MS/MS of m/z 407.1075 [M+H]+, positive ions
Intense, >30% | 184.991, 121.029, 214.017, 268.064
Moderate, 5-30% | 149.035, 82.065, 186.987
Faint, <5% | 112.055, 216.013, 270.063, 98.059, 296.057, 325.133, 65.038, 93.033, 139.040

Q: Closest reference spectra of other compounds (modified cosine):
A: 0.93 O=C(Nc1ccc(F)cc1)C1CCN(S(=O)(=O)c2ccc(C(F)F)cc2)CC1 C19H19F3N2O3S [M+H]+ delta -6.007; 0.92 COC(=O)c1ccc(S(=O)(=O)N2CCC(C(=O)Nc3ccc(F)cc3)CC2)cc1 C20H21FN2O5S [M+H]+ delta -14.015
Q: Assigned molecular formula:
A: C19H19FN2O5S
Q: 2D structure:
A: O=C(O)c1ccc(S(=O)(=O)N2CCC(C(=O)Nc3ccc(F)cc3)CC2)cc1
Q: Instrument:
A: Bruker timsTOF Pro 2
Q: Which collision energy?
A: 40 eV
Q: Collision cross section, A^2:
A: 193.8
